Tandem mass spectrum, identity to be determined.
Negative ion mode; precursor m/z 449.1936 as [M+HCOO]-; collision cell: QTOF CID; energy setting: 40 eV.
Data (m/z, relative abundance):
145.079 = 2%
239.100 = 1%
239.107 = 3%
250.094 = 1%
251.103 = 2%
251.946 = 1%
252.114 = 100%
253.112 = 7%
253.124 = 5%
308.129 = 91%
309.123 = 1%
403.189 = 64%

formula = C22H24N6O2
smiles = Cc1ccc(NC(=O)c2ccc(NCc3nccn3C)cc2)cc1N1CCNC1=O
